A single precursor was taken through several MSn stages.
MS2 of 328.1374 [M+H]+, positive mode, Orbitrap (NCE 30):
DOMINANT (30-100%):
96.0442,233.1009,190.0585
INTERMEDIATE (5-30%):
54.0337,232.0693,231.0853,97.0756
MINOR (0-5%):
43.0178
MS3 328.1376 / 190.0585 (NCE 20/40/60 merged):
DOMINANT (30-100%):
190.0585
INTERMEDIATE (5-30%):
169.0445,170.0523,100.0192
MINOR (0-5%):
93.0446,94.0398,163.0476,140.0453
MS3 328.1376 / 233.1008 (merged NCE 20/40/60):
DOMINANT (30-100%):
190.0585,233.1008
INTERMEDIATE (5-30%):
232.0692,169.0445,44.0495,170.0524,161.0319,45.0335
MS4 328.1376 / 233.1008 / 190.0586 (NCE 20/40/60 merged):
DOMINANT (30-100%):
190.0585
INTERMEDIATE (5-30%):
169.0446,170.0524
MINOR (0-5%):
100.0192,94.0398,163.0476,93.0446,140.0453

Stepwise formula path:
C14H17F3N5O+, minus C7H10N2O gives C7H7F3N3+
C14H17F3N5O+, minus C5H5NO gives C9H12F3N4+, minus C2H5N gives C7H7F3N3+
From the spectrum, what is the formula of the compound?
C14H16F3N5O
Deduced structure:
Cc1oncc1CN1CCN(c2nccc(C(F)(F)F)n2)CC1
